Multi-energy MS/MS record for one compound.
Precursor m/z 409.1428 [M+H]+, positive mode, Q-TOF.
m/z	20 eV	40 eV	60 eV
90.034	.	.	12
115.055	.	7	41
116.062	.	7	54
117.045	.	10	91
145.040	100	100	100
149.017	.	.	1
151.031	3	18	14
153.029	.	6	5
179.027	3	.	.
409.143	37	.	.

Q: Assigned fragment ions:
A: 151.031 C9H8Cl+, 145.040 C8H5N2O+, 117.045 C7H5N2+, 116.062 C9H8+, 115.055 C9H7+, 90.034 C6H4N+
Q: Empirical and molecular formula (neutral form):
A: C22H21ClN4O2
Q: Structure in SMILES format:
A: O=C(c1ccc2[nH]cnc2c1)N1CCN(C(=O)C2(c3cccc(Cl)c3)CC2)CC1
